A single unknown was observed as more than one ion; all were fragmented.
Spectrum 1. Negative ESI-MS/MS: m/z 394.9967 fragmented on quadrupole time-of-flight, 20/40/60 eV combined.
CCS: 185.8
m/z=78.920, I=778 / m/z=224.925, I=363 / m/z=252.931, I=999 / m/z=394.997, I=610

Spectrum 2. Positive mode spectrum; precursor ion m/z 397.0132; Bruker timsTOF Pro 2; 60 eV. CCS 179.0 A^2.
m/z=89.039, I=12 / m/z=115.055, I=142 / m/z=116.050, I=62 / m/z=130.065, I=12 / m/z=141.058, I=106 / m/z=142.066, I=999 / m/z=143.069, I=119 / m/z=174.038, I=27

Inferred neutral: 396.0040 from 394.9967 as [M-H]-; 396.0059 from 397.0132 as [M+H]+
Question: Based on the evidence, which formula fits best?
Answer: C18H13BrN4S
Question: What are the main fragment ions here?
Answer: from the [M+H]+ precursor, 142.066 C10H8N+, 141.058 C10H7N+
Question: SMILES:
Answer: Brc1ccccc1-c1nnc(SCc2cccc3cccnc23)[nH]1
